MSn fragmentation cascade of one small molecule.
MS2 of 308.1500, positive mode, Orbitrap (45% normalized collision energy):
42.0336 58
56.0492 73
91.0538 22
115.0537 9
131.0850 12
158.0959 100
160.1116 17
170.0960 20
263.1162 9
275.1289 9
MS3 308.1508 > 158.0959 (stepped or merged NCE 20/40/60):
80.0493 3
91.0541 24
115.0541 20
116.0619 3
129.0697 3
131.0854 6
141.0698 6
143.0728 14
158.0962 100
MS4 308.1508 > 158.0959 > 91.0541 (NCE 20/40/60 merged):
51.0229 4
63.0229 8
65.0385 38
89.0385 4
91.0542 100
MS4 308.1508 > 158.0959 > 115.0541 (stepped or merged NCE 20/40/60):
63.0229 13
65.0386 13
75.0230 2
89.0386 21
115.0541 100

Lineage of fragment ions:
C17H18N5O+ -(C6H6N4O)-> C11H12N+ -(C4H5N)-> C7H7+
C17H18N5O+ -(C6H6N4O)-> C11H12N+ -(C2H5N)-> C9H7+
What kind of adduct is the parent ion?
[M+H]+
Q: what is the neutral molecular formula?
C17H17N5O
Resolved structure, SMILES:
c1ccc(C2(c3nc(-c4ccncn4)no3)CCNCC2)cc1
